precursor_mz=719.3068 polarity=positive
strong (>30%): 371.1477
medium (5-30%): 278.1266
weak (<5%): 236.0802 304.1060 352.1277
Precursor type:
[2M+Na]+
What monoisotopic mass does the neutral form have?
348.1586
Chemical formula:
C20H20N4O2
Fragment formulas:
371.1477 C20H20N4NaO2+; 278.1266 C15H17N3NaO+
Structure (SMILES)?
NC(=O)CN(Cc1ccccc1)c1cccc(NC(=O)c2ccc[nH]2)c1
Which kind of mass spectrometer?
Bruker timsTOF Pro 2
CE:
20/40/60 eV combined
Collision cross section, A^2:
270.2
